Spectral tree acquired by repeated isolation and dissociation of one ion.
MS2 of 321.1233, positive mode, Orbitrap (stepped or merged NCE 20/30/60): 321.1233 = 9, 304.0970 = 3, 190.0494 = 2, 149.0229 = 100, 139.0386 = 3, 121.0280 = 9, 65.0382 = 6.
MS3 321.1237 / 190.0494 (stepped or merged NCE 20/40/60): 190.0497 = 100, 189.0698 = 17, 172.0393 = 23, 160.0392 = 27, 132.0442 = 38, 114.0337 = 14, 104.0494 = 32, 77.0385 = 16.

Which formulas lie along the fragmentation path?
C19H17N2O3+, minus C9H9N gives C10H8NO3+
- Which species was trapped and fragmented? [M+H-H2O]+
- Chemical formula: C19H18N2O4
- Any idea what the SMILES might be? Cn1ccc2cc(C(O)CNC(=O)c3ccc4c(c3)OCO4)ccc21
